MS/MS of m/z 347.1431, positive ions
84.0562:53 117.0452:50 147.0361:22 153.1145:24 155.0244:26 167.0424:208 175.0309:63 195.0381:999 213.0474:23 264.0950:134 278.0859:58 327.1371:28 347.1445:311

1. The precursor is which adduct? [M+H]+
2. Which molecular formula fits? C16H16F2N6O
3. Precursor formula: C16H17F2N6O+
4. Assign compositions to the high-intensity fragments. 264.0950 C13H12F2N3O+, 195.0381 C9H5F2N2O+, 175.0309 C9H4FN2O+, 167.0424 C8H5F2N2+, 84.0562 C3H6N3+
5. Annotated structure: Cn1cnnc1C1CCCN1C(=O)c1cccc2[nH]c(C(F)F)nc12
6. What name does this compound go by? 2-(difluoromethyl)-4-[2-(4-methyl-4H-1,2,4-triazol-3-yl)pyrrolidine-1-carbonyl]-1H-1,3-benzodiazole
7. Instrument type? Bruker timsTOF Pro 2
8. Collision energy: 20/40/60 eV combined
9. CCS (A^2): 182.7
